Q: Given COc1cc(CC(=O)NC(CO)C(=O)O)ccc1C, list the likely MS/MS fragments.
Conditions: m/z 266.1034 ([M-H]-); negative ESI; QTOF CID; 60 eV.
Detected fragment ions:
**TALL** 74.025 / 145.029 / 146.037
**MEDIUM** 104.035 / 118.042 / 147.045 / 158.061
**SHORT** 89.040 / 117.033 / 120.058
Collision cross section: 164.7
